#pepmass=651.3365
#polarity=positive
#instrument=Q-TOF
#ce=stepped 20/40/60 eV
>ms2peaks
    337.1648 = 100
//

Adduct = [2M+Na]+
Formula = C17H22N4O2
